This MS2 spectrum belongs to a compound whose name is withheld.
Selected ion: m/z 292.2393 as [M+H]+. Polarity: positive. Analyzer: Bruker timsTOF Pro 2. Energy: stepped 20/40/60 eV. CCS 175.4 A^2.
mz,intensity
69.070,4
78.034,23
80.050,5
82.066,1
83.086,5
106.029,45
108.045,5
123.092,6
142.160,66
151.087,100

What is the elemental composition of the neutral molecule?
C17H29N3O
Proposed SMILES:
CCC(C)(C)C1CCCN1Cc1ccc(C(=O)N(C)C)[nH]1
